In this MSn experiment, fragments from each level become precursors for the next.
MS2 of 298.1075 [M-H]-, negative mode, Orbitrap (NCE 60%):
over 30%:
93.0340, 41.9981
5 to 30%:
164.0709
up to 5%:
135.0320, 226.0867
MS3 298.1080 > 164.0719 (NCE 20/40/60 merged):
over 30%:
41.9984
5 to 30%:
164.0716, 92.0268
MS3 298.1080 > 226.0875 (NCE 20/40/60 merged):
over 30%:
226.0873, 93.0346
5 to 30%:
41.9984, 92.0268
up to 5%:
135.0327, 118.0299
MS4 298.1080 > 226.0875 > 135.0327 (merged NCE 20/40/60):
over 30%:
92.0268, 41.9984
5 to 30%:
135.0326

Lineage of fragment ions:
C17H16NO4- -(C8H6O2)-> C9H10NO2-
C17H16NO4- -(C3H4O2)-> C14H12NO2- -(C7H7)-> C7H5NO2-
Anyone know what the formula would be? C17H17NO4. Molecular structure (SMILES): CCOc1ccc(C(=O)NCc2cccc(C(=O)O)c2)cc1.
